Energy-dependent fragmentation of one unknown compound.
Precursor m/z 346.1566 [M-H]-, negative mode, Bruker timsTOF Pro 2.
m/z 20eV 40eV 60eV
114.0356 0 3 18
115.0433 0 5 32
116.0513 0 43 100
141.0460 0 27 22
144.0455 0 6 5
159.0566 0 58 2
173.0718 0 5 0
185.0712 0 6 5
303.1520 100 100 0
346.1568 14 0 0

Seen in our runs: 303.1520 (C20H19N2O-) tops the low-energy scan, 116.0513 (C8H6N-) tops the high-energy scan.
Question: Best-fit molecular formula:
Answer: C21H21N3O2
Question: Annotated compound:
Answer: 1-(1H-indole-7-carbonyl)-4-phenylpiperidine-4-carboxamide
Question: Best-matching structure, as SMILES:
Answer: NC(=O)C1(c2ccccc2)CCN(C(=O)c2cccc3cc[nH]c23)CC1
